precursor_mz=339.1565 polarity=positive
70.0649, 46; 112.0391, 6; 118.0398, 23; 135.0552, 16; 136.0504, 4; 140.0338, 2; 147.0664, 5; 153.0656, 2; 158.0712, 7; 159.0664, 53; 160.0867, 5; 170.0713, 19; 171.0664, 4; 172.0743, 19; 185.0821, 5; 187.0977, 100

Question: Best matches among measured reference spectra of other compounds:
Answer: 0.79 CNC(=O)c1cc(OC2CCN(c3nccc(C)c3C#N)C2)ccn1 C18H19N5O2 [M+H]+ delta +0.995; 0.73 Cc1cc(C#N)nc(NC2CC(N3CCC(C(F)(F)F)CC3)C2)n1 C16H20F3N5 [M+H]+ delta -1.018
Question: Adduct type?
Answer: [M+H]+
Question: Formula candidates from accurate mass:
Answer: C17H18N6O2 (+0.3 ppm), C14H22ClF3N4 (+2.1 ppm), C15H28FO3PS (+3.4 ppm), C14H24F2N2O3S (+4.9 ppm); 28 CHNOPSFCl formulas within 5 ppm
Question: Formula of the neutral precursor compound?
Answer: C17H18N6O2
Question: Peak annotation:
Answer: 187.0977 C10H11N4+, 172.0743 C9H8N4+, 170.0713 C10H8N3+, 159.0664 C8H7N4+, 158.0712 C9H8N3+, 135.0552 C7H7N2O+, 118.0398 C6H4N3+, 70.0649 C4H8N+
Question: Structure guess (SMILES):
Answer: CNC(=O)c1cc(OC2CCN(c3ncnc4[nH]ccc34)C2)ccn1
Question: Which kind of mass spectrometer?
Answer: Orbitrap ID-X
Question: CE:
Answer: 60% (normalized)
